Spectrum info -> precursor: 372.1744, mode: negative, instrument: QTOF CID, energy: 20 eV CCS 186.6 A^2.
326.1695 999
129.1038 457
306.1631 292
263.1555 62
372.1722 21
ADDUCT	[M+HCOO]-
FORMULA	C16H23F2N3O2
PRECURSOR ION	C17H24F2N3O4-
FRAGMENTS	326.1695 C16H22F2N3O2-; 129.1038 C6H13N2O-
SMILES	CCC(NC(=O)NCC(=O)NC(C)(C)C)c1cc(F)ccc1F
